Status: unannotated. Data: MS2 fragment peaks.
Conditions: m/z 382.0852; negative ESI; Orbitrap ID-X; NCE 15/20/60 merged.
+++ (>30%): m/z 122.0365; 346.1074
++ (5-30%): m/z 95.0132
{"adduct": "[M+Cl]-", "neutral_mass": "347.1158", "precursor_ion": "C21H17ClNO4-", "fragments": "346.1074 C21H16NO4-", "neutral_losses": "ClH (hydrogen chloride) to 346.1074", "formula": "C21H17NO4", "rdbe": "14", "groups": "amide; methoxy; benzene ring; furan", "smiles": "COc1cc(OC)cc(C(=O)Nc2ccc3c(c2)oc2ccccc23)c1"}
